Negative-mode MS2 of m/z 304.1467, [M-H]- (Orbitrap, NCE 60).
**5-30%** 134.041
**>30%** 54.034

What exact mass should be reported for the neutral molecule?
305.1540
Formula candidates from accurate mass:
C16H20FN3O2 (+0.1 ppm), C8H22ClF2N7O (-0.9 ppm), C9H20FN9S (-2.2 ppm), C18H24ClNO (-2.2 ppm), C11H21ClFN7 (+2.9 ppm); 12 CHNOPSFCl formulas within 5 ppm
Predicted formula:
C16H20FN3O2
Which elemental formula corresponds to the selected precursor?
C16H19FN3O2-
Major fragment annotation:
134.041 C8H5FN-
Structure, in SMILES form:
CC(C)c1cc(C(=O)NC(CO)c2ccc(F)cc2)n(C)n1
